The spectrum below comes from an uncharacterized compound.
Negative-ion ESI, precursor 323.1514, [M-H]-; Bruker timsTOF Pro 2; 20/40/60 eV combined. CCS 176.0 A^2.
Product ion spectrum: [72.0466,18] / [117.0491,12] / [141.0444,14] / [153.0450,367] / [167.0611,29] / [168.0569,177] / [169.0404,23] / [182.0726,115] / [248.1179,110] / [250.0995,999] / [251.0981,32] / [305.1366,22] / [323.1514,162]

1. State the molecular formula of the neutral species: C18H20N4O2
2. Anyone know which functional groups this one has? amide, alcohol, aniline nitrogen, nitrile, benzene ring, pyridine, piperidine
3. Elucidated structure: CNC(=O)CC1(O)CCCN(c2c(C#N)cnc3ccccc23)C1
